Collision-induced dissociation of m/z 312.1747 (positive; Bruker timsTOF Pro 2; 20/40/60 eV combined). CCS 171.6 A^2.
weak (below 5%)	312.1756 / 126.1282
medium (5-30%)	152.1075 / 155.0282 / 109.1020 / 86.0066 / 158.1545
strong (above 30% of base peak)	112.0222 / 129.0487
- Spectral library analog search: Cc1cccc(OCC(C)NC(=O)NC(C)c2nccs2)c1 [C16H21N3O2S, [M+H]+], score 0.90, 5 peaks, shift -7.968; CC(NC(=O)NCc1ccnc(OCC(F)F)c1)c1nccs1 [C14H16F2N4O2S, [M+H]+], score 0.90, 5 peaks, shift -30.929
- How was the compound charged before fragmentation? [M+H]+
- Possible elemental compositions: C13H19F2N7 (+1.4 ppm), C15H25N3O2S (+2.2 ppm), C10H26ClN7S (+4.9 ppm), C11H25N3O7 (-5.9 ppm); 24 CHNOPSFCl formulas within 10 ppm
- Assigned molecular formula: C15H25N3O2S
- Main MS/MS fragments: 152.1075 C9H14NO+; 129.0487 C5H9N2S+; 112.0222 C5H6NS+
- Molecular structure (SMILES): COCCC1(CNC(=O)NC(C)c2nccs2)CCCC1
